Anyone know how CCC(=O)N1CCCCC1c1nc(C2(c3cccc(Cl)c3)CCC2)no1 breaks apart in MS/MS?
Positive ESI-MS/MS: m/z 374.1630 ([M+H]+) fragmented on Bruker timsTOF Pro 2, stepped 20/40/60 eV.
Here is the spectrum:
374.163[0.06] "C20H25ClN3O2+"
318.137[0.05] "C17H21ClN3O+"
168.102[0.04]
165.047[0.08] "C10H10Cl+"
140.107[0.32] "C8H14NO+"
137.016[0.02] "C8H6Cl+"
130.078[0.05] "C10H10+"
129.070[0.04] "C10H9+"
125.015[0.03] "C7H6Cl+"
84.081[1.00] "C5H10N+"
